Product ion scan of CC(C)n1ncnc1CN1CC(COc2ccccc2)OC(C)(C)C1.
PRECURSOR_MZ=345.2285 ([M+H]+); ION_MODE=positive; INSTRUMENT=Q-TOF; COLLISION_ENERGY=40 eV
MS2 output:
M/Z,Height,Annotation
84.081,50,C5H10N+
98.060,226,C5H8NO+
98.097,205,C6H12N+
113.120,50,C7H15N+
133.065,48,C9H9O+
140.108,83,C8H14NO+
141.115,75,C6H13N4+
234.150,999,C14H20NO2+
